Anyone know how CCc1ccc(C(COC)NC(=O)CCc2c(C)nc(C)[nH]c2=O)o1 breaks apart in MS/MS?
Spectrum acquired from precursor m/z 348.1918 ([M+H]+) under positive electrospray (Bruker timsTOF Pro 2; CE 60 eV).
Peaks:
69.035 8 / 77.039 21 / 85.029 22 / 91.055 18 / 93.070 12 /
96.045 34 / 109.065 8 / 110.061 29 / 123.081 17 / 137.071 14 /
151.087 100 / 179.082 10
Collision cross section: 190.2
